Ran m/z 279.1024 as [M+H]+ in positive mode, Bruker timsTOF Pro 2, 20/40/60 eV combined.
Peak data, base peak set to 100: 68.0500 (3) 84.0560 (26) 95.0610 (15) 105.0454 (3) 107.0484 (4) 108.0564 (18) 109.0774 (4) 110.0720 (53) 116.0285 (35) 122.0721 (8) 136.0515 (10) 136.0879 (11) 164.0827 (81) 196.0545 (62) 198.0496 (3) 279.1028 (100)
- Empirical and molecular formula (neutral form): C11H14N6OS
- Compound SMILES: Cn1cc(N2CCC(Sc3ncnn3C)C2=O)cn1
